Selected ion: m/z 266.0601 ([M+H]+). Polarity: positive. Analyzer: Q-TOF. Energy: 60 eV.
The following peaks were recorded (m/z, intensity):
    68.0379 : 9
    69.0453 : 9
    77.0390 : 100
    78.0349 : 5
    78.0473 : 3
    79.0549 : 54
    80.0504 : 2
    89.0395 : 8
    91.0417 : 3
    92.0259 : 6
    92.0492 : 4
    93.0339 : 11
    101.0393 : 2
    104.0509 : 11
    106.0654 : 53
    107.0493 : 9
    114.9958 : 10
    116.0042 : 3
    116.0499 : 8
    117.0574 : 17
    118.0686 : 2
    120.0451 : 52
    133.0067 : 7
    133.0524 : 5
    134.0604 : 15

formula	C11H11N3O3S
smiles	O=S(=O)(c1cn[nH]c1)N1CCOc2ccccc21
